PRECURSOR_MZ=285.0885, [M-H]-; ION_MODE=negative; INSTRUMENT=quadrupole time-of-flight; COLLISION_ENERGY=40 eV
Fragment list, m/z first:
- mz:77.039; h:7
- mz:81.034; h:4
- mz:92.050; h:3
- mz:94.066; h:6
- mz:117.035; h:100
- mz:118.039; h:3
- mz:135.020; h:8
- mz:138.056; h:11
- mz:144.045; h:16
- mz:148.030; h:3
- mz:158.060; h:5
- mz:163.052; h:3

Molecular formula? C15H14N2O4. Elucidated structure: O=C(O)CN(C(=O)c1coc(-c2ccccc2)n1)C1CC1.
